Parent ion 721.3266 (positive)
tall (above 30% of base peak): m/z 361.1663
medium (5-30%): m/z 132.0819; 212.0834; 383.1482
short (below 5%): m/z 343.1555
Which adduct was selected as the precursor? [2M+H]+
Monoisotopic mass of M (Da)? 360.1586
Formula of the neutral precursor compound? C21H20N4O2
Label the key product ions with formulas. 361.1663 C21H21N4O2+, 212.0834 C12H10N3O+, 132.0819 C9H10N+
Give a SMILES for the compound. O=C(c1nc(C2CC2)n(-c2ccccc2)n1)N1CC(CO)c2ccccc21
Instrument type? Bruker timsTOF Pro 2
Which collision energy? stepped 20/40/60 eV
CCS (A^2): 267.8
